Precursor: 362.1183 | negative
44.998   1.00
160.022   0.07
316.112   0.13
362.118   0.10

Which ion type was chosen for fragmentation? [M+HCOO]-. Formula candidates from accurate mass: C16H19N3O2S (+0.9 ppm), C15H21ClFNO3 (+2.2 ppm), C11H14F3N7O (-3.5 ppm); 24 CHNOPSFCl formulas within 5 ppm. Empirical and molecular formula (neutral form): C16H19N3O2S. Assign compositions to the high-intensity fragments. 316.112 C16H18N3O2S-; 160.022 C9H6NS-. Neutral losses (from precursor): CH2O2 (formic acid from the adduct) to 316.112. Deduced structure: O=C(NCc1ccnc(-c2cccs2)c1)NC1CCOCC1. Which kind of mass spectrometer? Orbitrap ID-X. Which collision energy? NCE 15/20/60 merged.
